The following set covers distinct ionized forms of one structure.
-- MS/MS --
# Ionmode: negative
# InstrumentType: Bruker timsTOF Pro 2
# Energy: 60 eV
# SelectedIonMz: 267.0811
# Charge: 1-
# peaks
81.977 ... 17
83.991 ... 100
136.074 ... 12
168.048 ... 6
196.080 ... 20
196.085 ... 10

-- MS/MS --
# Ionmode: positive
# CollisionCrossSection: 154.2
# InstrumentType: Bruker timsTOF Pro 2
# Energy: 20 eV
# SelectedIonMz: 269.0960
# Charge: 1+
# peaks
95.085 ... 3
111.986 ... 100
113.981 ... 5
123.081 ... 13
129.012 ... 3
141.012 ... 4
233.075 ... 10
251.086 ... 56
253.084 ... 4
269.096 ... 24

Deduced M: 268.0884 from 267.0811 as [M-H]-; 268.0887 from 269.0960 as [M+H]+.
FORMULA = C12H16N2O3S
FRAGMENTS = from the [M-H]- precursor, 168.048 C8H10NOS-; 83.991 C3H2NS-; 81.977 C3NS-
SMILES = O=C(O)CCC1CCCCN1C(=O)c1cscn1
NAME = 3-[1-(1,3-thiazole-4-carbonyl)piperidin-2-yl]propanoic acid
